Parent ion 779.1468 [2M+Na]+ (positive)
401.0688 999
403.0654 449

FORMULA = C18H16ClFN2O4
INSTRUMENT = Bruker timsTOF Pro 2
COLLISION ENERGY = 60 eV
CCS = 267.4
